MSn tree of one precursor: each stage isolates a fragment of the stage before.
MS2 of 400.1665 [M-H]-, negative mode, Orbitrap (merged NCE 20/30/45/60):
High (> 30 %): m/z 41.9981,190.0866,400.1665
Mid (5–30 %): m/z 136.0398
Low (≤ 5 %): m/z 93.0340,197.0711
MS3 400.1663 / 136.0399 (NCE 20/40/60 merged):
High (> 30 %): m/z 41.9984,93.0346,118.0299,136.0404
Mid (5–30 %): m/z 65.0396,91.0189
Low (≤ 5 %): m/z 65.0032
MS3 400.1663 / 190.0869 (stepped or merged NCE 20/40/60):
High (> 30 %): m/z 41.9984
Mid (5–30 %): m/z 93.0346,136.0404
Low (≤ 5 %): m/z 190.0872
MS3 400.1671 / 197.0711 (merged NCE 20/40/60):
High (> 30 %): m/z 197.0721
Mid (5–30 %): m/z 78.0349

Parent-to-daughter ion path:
C24H22N3O3-, minus C17H16N2O gives C7H6NO2-
C24H22N3O3-, minus C13H10N2O gives C11H12NO2-
C24H22N3O3-, minus C12H13NO2 gives C12H9N2O-
FORMULA: C24H23N3O3
SMILES: c1(OCC2CC2)ccccc1C(=O)NCc1ccc(NC(=O)c2ccncc2)cc1
